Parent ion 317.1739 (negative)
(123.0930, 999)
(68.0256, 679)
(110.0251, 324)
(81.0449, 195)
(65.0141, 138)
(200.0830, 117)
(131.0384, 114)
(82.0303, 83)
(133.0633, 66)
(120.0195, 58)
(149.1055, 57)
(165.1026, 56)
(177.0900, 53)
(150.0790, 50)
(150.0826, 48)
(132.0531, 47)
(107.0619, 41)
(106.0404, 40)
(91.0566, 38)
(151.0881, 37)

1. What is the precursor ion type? [M-H]-
2. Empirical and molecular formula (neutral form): C15H22N6O2
3. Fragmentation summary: 200.0830 C11H10N3O-, 123.0930 C7H11N2-, 110.0251 C5H4NO2-, 68.0256 C2H2N3-, 65.0141 C3HN2-
4. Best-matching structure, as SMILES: CC(C)(C)c1cc(C(=O)N2CCC(O)(Cn3ccnn3)C2)[nH]n1
5. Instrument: Bruker timsTOF Pro 2
6. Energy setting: 60 eV
7. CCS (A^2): 179.1
